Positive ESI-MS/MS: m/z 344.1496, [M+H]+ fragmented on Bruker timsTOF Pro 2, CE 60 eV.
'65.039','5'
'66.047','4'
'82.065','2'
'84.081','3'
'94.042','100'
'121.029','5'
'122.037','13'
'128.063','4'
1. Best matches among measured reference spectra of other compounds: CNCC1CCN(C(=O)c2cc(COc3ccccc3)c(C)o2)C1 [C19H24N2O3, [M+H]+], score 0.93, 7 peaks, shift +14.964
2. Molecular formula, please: C19H21NO5
3. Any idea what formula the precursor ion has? C19H22NO5+
4. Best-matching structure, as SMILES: c1cccc(OCc2cc(C(=O)N3CCC(C)(C(=O)O)C3)oc2C)c1
5. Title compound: 3-methyl-1-[5-methyl-4-(phenoxymethyl)furan-2-carbonyl]pyrrolidine-3-carboxylic acid
